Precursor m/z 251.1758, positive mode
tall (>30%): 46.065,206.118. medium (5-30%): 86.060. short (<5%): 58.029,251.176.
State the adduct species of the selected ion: [M+H]+. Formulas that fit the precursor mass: C7H22N8S (-1.2 ppm), C14H22N2O2 (+1.6 ppm), C11H23FN2O3 (-3.0 ppm). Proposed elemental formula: C14H22N2O2. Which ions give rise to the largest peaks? 206.118 C12H16NO2+, 86.060 C4H8NO+, 46.065 C2H8N+. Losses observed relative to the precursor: C2H7N (dimethylamine or ethylamine) to 206.118. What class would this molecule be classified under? Benzene and substituted derivatives / Phenoxy compounds. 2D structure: CCN(C)C(=O)Oc1cccc(C(C)N(C)C)c1. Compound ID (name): rivastigmine. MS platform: Orbitrap ID-X. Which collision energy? 20% (normalized).
